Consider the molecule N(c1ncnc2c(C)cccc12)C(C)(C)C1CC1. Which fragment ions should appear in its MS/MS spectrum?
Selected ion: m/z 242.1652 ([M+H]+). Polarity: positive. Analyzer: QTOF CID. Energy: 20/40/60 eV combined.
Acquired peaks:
89.0391:7 116.0499:15 142.0529:3 143.0607:17 160.0874:100 242.1654:5
Ion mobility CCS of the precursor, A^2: 158.6
